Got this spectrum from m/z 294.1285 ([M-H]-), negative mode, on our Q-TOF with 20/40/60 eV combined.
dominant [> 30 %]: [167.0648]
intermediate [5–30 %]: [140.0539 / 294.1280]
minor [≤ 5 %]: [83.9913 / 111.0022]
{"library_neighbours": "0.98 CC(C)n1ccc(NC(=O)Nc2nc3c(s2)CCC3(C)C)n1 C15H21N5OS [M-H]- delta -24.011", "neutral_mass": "295.1354", "candidate_formulas": "C14H21N3O2S (+1.1 ppm), C9H16F3N7O (-3.6 ppm), C11H19F6NO (-4.4 ppm); 23 CHNOPSFCl formulas within 10 ppm", "formula": "C14H21N3O2S", "precursor_ion": "C14H20N3O2S-", "fragments": "167.0648 C8H11N2S-, 140.0539 C7H10NS-", "rdbe": "6", "smiles": "CC1OCCC1NC(=O)Nc1nc2c(s1)CCC2(C)C"}
